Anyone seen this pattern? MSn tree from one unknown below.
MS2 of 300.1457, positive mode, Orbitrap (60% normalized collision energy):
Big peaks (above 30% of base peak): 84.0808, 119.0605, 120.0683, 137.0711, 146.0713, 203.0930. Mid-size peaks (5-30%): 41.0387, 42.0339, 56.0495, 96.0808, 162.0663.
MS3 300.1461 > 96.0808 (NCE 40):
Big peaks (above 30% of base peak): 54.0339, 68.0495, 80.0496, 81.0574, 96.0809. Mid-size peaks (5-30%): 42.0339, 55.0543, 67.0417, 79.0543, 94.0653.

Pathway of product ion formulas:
C15H18N5O2+ -(C9H8N4O2)-> C6H10N+
Which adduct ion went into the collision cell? [M+H]+
MolecularFormula: C15H17N5O2
Give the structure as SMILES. c1cc(-c2nc(C)no2)cnc1N1CCN(C2CC2)C(=O)C1
